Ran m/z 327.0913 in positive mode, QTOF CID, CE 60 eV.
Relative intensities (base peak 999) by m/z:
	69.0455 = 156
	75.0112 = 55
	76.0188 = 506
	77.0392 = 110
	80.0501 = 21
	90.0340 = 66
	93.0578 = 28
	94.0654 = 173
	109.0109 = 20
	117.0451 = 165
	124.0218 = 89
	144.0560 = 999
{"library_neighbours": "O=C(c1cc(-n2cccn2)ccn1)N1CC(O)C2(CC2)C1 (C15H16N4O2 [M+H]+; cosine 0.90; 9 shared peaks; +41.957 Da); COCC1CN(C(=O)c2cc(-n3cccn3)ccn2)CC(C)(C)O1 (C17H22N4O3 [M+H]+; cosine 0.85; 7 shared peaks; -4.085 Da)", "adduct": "[M+H]+", "neutral_mass": "326.0837", "formula": "C16H14N4O2S", "fragments": "144.0560 C8H6N3+, 124.0218 C6H6NS+, 94.0654 C6H8N+, 90.0340 C6H4N+, 77.0392 C6H5+, 76.0188 C5H2N+, 75.0112 C5HN+, 69.0455 C3H5N2+", "diagnostic_ions": "77.0392 = phenyl", "smiles": "CS(=O)c1ccccc1NC(=O)c1cc(-n2cccn2)ccn1"}
